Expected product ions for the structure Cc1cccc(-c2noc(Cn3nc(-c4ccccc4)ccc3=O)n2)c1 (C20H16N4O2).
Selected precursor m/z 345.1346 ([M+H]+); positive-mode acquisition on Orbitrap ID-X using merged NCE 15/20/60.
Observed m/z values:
over 30%: 157.0759, 185.0708, 213.0656
5 to 30%: 128.0617, 130.0648, 140.0492, 142.0649, 158.0598, 345.1342
up to 5%: 106.0648, 129.0695, 157.0643
